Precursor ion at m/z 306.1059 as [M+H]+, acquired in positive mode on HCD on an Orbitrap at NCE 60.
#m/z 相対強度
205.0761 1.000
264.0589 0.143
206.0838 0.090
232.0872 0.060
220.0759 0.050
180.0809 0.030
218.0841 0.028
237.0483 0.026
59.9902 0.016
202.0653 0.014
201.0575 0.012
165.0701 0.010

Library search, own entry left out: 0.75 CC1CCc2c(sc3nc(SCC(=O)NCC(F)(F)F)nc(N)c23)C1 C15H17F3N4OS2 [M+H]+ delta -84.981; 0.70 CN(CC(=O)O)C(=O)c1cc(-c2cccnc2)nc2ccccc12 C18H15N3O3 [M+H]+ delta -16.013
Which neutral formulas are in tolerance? C18H15N3S (-0.1 ppm), C14H18ClF2NO2 (-2.6 ppm), C15H13F2N3O2 (+3.4 ppm); 22 CHNOPSFCl formulas within 5 ppm
Proposed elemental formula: C18H15N3S
Which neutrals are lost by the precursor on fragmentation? C3H6 (propene) to 264.0589
What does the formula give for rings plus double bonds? 13
Canonical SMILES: CCCSc1nnc2c3ccccc3c3ccccc3c2n1
